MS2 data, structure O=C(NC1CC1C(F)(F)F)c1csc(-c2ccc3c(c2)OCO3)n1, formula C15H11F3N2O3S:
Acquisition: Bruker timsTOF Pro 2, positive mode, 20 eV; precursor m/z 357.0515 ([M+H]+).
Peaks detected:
strong (>30%): 232.0070 [C11H6NO3S+] 357.0519 [C15H12F3N2O3S+]
medium (5-30%): 234.0040 337.0452 [C15H11F2N2O3S+]
weak (<5%): 250.0176 339.0407 [C15H10F3N2O2S+]
Ion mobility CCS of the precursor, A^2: 179.6
